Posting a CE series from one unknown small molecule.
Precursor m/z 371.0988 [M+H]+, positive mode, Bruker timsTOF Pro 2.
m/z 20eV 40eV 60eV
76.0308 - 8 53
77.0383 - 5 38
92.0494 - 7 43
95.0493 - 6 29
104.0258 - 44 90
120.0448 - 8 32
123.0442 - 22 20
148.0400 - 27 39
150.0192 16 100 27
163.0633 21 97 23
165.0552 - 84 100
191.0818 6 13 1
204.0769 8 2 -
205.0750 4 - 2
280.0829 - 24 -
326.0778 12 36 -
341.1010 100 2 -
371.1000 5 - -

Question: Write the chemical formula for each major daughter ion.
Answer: 150.0192 C7H4NO3+; 123.0442 C7H7O2+; 120.0448 C7H6NO+; 95.0493 C6H7O+; 92.0494 C6H6N+; 77.0383 C6H5+; 76.0308 C6H4+
Question: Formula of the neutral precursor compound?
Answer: C17H14N4O6
Question: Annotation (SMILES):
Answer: COc1ccc(-c2nonc2NC(=O)c2cccc([N+](=O)[O-])c2)cc1OC
